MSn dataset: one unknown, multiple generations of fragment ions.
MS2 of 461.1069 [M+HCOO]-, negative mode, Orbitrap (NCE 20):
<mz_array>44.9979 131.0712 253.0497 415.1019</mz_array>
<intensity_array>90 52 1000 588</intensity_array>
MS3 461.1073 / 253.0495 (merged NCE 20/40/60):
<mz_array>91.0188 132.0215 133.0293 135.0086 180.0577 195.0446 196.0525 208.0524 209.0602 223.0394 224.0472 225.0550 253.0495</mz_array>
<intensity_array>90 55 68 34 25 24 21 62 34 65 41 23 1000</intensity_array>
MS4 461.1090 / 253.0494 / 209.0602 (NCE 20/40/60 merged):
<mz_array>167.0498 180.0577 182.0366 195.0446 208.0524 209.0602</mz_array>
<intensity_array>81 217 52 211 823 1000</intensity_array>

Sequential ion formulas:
C22H21O11-, minus C7H12O7 gives C15H9O4-, minus CO2 gives C14H9O2-
1. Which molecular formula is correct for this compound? C21H20O9
2. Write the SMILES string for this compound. O=c1c(-c2ccc(O)cc2)coc2cc(OC3OC(CO)C(O)C(O)C3O)ccc12
3. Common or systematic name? Daidzin
